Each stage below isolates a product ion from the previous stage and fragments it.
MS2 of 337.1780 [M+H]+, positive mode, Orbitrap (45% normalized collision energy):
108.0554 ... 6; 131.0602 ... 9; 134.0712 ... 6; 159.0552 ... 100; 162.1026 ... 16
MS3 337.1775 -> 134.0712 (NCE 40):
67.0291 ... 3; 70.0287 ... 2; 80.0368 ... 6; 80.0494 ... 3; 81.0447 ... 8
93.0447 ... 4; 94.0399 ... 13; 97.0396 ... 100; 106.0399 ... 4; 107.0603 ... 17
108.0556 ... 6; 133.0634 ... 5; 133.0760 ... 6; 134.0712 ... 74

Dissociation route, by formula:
C18H21N6O+ -(C11H13N3O)-> C7H8N3+
Q: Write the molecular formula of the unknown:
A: C18H20N6O
Q: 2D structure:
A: Cc1cnc2cc(C(=O)NC3CCCN(c4ncccn4)C3)ccn12
